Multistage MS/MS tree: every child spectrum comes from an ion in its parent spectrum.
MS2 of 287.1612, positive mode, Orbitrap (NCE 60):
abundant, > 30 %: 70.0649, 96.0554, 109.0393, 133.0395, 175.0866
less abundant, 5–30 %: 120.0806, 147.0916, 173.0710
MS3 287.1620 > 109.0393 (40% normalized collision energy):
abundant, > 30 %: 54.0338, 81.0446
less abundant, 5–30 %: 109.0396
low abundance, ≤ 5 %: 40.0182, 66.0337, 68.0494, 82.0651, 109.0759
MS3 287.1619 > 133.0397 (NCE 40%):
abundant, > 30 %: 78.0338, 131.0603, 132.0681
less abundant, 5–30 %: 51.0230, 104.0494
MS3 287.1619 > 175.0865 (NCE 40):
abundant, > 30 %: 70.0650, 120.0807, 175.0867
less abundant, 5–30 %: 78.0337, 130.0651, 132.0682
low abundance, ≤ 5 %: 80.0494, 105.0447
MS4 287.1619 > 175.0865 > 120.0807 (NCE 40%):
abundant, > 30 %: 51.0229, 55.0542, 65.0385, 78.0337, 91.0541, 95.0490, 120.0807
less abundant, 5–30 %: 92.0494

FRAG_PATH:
C14H19N6O+ -(C7H14N4)-> C7H5N2O+
C14H19N6O+ -(C4H8N4)-> C10H11N2O+ -(C2HNO)-> C8H10N+
ADDUCT: [M+H]+
FORMULA: C14H18N6O
SMILES: Cn1ncc(CNC(=O)c2ccc(N3CCCC3)nc2)n1
